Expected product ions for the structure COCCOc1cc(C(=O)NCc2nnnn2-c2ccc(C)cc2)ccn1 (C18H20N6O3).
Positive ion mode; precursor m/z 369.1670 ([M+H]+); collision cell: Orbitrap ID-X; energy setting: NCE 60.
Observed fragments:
#	Product m/z	Height
1	59.0488	919
2	94.0283	251
3	95.0363	211
4	118.0647	224
5	121.0519	167
6	122.0232	319
7	133.0754	113
8	145.0756	1000
9	151.0499	248
